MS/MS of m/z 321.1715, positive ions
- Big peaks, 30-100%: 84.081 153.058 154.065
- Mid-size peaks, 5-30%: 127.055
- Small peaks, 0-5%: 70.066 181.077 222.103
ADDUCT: [M+H]+
CANDIDATE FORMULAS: C13H25ClF4N2 (0.0 ppm), C19H20N4O (+1.6 ppm), C9H18F2N10O (+2.8 ppm), C18H25ClN2O (-4.1 ppm), C14H20F4N4 (+5.7 ppm); 31 CHNOPSFCl formulas within 10 ppm
FORMULA: C19H20N4O
FRAGMENTS: 222.103 C14H12N3+; 127.055 C10H7+; 84.081 C5H10N+
RDBE: 12
NAME: 2-[3-methyl-5-(naphthalen-2-yl)-1H-1,2,4-triazol-1-yl]-1-(pyrrolidin-1-yl)ethan-1-one
SMILES: Cc1nc(-c2ccc3ccccc3c2)n(CC(=O)N2CCCC2)n1
INSTRUMENT: Bruker timsTOF Pro 2
COLLISION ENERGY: 60 eV
CCS: 185.0
